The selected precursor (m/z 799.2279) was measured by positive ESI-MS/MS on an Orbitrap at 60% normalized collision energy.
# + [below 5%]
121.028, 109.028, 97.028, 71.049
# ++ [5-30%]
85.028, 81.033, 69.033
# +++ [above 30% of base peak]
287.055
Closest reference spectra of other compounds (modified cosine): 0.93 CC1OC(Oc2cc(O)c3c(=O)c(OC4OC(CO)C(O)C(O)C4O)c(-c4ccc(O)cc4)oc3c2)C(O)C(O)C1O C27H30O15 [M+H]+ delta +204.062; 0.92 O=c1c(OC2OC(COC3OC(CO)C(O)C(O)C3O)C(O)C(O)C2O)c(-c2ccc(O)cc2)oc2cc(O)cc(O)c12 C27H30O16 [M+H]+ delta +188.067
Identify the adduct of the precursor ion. [M+H]+
Enter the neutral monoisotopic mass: 798.2219
Anyone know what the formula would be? C35H42O21
Total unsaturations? 15
Compound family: Flavonoid glycosides
Substructures: ester; phenol; alcohol; glycoside; benzene ring
Can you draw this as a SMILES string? CC(=O)OCC1OC(Oc2c(-c3ccc(O)cc3)oc3cc(OC4OC(CO)C(O)C(O)C4O)cc(O)c3c2=O)C(OC2OC(C)C(O)C(O)C2O)C(O)C1O
